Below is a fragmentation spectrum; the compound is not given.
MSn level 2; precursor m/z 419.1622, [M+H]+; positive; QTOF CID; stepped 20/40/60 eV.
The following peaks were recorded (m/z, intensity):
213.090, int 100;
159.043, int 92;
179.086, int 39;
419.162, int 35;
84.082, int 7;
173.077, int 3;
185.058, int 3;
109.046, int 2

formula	C19H25F3N2O3S
smiles	CS(=O)(=O)NC1CCCN(C(=O)C2(c3cccc(C(F)(F)F)c3)CCCC2)C1
